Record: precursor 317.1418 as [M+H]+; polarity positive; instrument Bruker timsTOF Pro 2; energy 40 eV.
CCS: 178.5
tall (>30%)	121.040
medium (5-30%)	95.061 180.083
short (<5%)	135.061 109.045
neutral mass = 316.1336
precursor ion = C16H18FN4O2+
fragments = 180.083 C10H11FNO+, 135.061 C9H8F+, 121.040 C6H5N2O+, 109.045 C7H6F+
diagnostic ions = 109.045 = fluorobenzyl
formula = C16H17FN4O2
rdbe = 10
groups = amide, urea, benzene ring, pyridine, aryl fluoride
name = 2-[(4-fluorophenyl)methyl]-3-{[(pyridin-4-yl)carbamoyl]amino}propanamide
smiles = NC(=O)C(CNC(=O)Nc1ccncc1)Cc1ccc(F)cc1
